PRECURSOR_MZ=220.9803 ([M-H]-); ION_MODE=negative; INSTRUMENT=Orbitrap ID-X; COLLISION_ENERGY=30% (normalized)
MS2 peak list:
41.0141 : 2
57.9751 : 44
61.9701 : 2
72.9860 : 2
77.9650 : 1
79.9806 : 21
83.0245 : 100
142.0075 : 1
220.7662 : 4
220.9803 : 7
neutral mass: 221.9881
formula: C4H6N4O3S2
fragments: 79.9806 H2NO2S-
class: Organoheterocyclic compounds > Azoles > Thiadiazoles
groups: amide; sulfonamide
name: acetazolamide
smiles: CC(=O)Nc1nnc(S(N)(=O)=O)s1
